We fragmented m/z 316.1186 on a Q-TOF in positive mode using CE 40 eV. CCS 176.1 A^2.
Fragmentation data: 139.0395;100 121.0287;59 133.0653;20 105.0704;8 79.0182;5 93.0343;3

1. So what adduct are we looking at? [M+H]+
2. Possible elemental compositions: C17H17NO5 (+2.1 ppm), C15H19F2NO2S (+2.8 ppm), C11H19F2NO7 (-5.2 ppm), C11H18N5O4P (+5.3 ppm), C10H22FN3O3S2 (+8.4 ppm); 44 CHNOPSFCl formulas within 10 ppm
3. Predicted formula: C17H17NO5
4. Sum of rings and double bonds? 10
5. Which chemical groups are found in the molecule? carboxylic acid; amide; benzene ring; furan
6. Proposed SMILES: c12ccccc1CC(C(=O)NCc1cc(C(=O)O)c(C)o1)CO2
7. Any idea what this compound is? 5-{[(3,4-dihydro-2H-1-benzopyran-3-yl)formamido]methyl}-2-methylfuran-3-carboxylic acid
